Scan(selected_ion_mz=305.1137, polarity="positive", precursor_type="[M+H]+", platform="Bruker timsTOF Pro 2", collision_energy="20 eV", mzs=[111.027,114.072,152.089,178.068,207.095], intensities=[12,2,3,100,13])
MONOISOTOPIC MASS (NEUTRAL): 304.1057. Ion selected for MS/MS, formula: C13H19F2N2O2S+. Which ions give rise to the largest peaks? 207.095 C11H15N2S+; 152.089 C6H12F2NO+; 111.027 C6H7S+. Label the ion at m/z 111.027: C6H7S+. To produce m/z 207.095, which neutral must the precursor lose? C2H4F2O2. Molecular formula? C13H18F2N2O2S. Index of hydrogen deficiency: 5. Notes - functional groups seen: alcohol, urea, piperidine, thiophene. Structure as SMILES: Cc1ccc(CNC(=O)N2CCC(F)(F)C(CO)C2)s1.
